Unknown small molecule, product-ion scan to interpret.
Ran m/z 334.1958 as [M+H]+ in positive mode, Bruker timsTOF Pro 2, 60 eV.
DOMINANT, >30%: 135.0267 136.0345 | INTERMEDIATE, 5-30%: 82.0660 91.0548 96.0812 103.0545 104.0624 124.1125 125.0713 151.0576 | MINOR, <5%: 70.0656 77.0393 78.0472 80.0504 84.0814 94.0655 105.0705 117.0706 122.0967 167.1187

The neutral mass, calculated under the [M+H]+ assumption, is 334.1958 - 1.0073 = 333.1885 Da.
Elemental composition C18H27N3OS (+3.1 ppm, RDBE 7), picked from 27 formulas within 10 ppm.
Here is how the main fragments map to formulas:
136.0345 C8H8S+, loss of C10H20N3O
135.0267 C8H7S+, loss of C10H21N3O
125.0713 C6H9N2O+, loss of C12H19NS
124.1125 C8H14N+, loss of C10H14N2OS
96.0812 C6H10N+, loss of C12H18N2OS
91.0548 C7H7+, loss of C11H21N3OS; benzyl/tropylium
82.0660 C5H8N+, loss of C13H20N2OS
Assign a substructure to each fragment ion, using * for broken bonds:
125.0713 *C(=O)NC1CCN(*)CC1
124.1125 *C1CCN(CC=C)CC1
Annotated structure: 3-[(1R)-1-[2-(methylsulfanyl)phenyl]ethyl]-1-[1-(prop-2-en-1-yl)piperidin-4-yl]urea (C18H27N3OS), C=CCN1CCC(NC(=O)NC(C)c2ccccc2SC)CC1
